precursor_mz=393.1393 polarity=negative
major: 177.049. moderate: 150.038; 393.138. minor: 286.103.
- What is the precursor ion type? [M-H]-
- Neutral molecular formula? C21H22N4O2S
- Looking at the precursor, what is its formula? C21H21N4O2S-
- Predicted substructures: amide, benzene ring, pyridine, piperidine, thiazole
- In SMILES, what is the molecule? Cc1cc(C)c2nc(NC(=O)C3CCN(C(=O)c4ccccn4)CC3)sc2c1
- Instrument: Bruker timsTOF Pro 2
- CE: 40 eV
- Collision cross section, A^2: 207.0
